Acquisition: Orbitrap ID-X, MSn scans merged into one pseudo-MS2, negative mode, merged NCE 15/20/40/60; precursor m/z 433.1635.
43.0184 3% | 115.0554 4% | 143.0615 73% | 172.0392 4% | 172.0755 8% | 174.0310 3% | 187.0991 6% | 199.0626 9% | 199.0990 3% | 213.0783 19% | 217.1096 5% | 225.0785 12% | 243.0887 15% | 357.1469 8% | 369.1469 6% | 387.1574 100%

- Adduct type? [M+HCOO]-
- Neutral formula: C21H20N6O2
- Any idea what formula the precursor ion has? C22H21N6O4-
- Peak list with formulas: 387.1574 C21H19N6O2-; 213.0783 C11H9N4O-; 143.0615 C9H7N2-
- 2D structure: O=C(Nc1ccc2nc(N3CCOCC3)[nH]c2c1)c1cn[nH]c1-c1ccccc1
- Known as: N-[2-(morpholin-4-yl)-1H-1,3-benzodiazol-5-yl]-3-phenyl-1H-pyrazole-4-carboxamide
